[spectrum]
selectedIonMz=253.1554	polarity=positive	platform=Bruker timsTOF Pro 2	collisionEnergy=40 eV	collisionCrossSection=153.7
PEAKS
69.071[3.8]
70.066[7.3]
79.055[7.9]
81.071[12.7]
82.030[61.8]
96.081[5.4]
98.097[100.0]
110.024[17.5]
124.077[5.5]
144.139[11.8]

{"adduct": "[M+H]+", "formula": "C13H20N2O3", "fragments": "110.024 C5H4NO2+, 98.097 C6H12N+, 82.030 C4H4NO+", "groups": "amide, piperidine", "smiles": "CCOCC1CCCN(C(=O)Cc2ccon2)C1"}
